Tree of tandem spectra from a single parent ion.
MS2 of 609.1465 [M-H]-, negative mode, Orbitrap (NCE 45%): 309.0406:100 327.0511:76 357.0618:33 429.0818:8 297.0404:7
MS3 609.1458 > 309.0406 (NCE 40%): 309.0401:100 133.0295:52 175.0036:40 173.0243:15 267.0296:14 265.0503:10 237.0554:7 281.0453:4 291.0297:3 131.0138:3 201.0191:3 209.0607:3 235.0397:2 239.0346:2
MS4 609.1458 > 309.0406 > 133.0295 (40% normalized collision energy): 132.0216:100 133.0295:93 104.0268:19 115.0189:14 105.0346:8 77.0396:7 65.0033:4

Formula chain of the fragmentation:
C27H29O16- -(C10H20O10)-> C17H9O6- -(C9H4O4)-> C8H5O2-
formula: C27H30O16
np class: Shikimates and Phenylpropanoids / Flavonoids / Flavones
smiles: O=c1cc(-c2ccc(O)c(O)c2)oc2c(C3OC(CO)C(O)C(O)C3OC3OC(CO)C(O)C(O)C3O)c(O)cc(O)c12
name: 2''-O-beta-L-galactopyranosylorientin
main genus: Trollius
